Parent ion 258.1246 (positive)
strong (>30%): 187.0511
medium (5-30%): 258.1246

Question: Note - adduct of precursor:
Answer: [M+H]+
Question: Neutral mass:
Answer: 257.1164
Question: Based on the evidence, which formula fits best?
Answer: C14H15N3O2
Question: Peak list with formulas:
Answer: 187.0511 C10H7N2O2+
Question: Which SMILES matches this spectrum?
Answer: Cc1nnc(-c2ccccc2C(=O)N2CCCC2)o1
Question: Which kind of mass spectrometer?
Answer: Bruker timsTOF Pro 2
Question: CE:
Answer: 20 eV
Question: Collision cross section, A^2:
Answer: 156.0
